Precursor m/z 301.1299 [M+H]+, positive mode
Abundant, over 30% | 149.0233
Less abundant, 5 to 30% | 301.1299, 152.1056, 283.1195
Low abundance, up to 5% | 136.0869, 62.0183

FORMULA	C15H16N4O3
FRAGMENTS	283.1195 C15H15N4O2+; 152.1056 C7H12N4+; 149.0233 C8H5O3+
NEUTRAL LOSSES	H2O (water) to 283.1195
SMILES	CN(C)c1nccc(CNC(=O)c2ccc3c(c2)OCO3)n1
INSTRUMENT	Orbitrap ID-X
COLLISION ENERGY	30% (normalized)
